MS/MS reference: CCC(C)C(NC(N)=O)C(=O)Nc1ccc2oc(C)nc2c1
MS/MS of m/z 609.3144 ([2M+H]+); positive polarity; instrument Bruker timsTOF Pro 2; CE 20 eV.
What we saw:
mz,intensity,formula
129.1002,9,
149.0713,46,C8H9N2O+
149.0972,6,
157.0975,32,C7H13N2O2+
262.1549,11,C14H20N3O2+
305.1602,100,C15H21N4O3+
